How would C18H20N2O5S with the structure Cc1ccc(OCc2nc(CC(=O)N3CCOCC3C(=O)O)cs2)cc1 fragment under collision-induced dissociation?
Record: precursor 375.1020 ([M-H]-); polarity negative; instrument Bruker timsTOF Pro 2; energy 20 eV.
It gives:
dominant [above 30% of base peak]: [130.0508 218.0652 244.0433]
intermediate [5-30%]: [224.0626 262.0533 331.1112 375.1007]
minor [below 5%]: [107.0497 184.0439 184.0765]
